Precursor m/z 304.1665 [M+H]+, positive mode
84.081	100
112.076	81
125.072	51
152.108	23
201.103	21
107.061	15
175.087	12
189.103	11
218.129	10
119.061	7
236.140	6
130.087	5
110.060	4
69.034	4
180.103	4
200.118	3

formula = C16H21N3O3
smiles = O=C(Nc1cnccc1CO)C1CCCN(C(=O)C2CC2)C1
name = 1-cyclopropanecarbonyl-N-[4-(hydroxymethyl)pyridin-3-yl]piperidine-3-carboxamide
instrument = Bruker timsTOF Pro 2
collision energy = 40 eV
ccs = 170.9
